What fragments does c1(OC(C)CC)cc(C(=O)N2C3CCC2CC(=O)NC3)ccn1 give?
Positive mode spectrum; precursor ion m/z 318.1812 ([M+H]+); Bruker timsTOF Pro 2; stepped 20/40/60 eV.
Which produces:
77.0392;0.04 C6H5+ | 79.0548;0.07 C6H7+ | 80.0514;0.02 C5H6N+ | 82.0658;0.09 C5H8N+ | 94.0294;0.07 C5H4NO+
111.0557;0.03 C5H7N2O+ | 122.0241;0.16 C6H4NO2+ | 123.0920;0.03 C7H11N2+ | 139.0506;0.06 C6H7N2O2+ | 163.0508;0.02 C8H7N2O2+
202.0981;0.04 C11H12N3O+ | 203.0851;0.03 | 220.1086;0.22 C11H14N3O2+ | 227.0828;0.03 C13H11N2O2+ | 244.1087;0.10 C13H14N3O2+
245.0955;0.09 | 262.1195;1.00 C13H16N3O3+
Ion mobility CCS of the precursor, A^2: 175.8
